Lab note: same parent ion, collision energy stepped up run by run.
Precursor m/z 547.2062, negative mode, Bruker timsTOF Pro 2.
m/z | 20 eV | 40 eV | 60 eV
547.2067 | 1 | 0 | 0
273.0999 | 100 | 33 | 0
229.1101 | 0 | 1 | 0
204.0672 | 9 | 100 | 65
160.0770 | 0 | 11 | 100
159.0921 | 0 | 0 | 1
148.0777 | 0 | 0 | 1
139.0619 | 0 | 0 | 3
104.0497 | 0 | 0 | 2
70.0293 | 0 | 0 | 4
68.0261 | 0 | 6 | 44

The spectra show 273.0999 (C13H13N4O3-) as the strongest signal at low energy, with 160.0770 (C10H10NO-) taking its place at high energy.
Question: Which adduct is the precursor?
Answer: [2M-H]-
Question: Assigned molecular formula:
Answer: C13H14N4O3
Question: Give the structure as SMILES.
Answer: c1ccc(CNC(=O)CCn2ccnn2)cc1C(=O)O
